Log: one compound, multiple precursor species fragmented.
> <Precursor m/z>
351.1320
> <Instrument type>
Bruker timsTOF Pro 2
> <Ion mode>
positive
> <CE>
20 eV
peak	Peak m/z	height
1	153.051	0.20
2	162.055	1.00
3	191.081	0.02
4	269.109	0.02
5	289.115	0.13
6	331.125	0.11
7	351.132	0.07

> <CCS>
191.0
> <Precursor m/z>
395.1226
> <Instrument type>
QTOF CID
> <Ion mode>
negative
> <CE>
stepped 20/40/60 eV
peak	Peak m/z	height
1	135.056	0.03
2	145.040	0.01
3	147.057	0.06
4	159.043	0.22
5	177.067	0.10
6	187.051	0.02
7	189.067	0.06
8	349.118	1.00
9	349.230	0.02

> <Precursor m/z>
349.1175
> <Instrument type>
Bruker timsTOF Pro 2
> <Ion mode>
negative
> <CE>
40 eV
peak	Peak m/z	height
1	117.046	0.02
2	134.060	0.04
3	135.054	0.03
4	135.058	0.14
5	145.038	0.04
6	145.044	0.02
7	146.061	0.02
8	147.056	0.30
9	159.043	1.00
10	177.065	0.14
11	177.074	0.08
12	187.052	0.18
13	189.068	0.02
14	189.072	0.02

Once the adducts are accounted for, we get 350.1247 from 351.1320 as [M+H]+, 350.1244 from 395.1226 as [M+HCOO]-, 350.1248 from 349.1175 as [M-H]-.
Which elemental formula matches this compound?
C18H17F3N2O2
Assigned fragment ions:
from the [M+H]+ precursor, 331.125 C18H17F2N2O2+, 289.115 C16H15F2N2O+, 162.055 C9H8NO2+, 153.051 C9H7F2+
Enter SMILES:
CC(=O)Nc1cccc(C(=O)NCCc2ccc(C(F)(F)F)cc2)c1
